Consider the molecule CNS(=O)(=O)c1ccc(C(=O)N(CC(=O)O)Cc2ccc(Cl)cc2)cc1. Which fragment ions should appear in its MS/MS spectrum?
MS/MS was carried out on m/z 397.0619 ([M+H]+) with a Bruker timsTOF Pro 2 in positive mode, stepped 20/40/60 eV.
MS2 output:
**strong** 125.0155 [C7H6Cl+]
**medium** 198.0226 [C8H8NO3S+]	134.0603 [C8H8NO+]
**weak** 89.0386 [C7H5+]	98.9997
Collision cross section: 213.0
